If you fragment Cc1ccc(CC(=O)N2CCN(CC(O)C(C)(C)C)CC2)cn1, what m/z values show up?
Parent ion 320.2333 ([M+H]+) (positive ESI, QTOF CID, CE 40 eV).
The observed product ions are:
n|Product m/z|rel. int.
1|134.0611|100
2|99.0925|40
3|232.1455|31
4|106.0659|30
5|203.1188|27
6|113.1083|26
7|187.1817|25
8|177.1035|18
